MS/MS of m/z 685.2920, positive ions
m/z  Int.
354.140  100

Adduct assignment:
[2M+Na]+
Elemental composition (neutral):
C15H20F3N3O2
rdbe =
6
MS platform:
Bruker timsTOF Pro 2
CE:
stepped 20/40/60 eV
CCS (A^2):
264.0
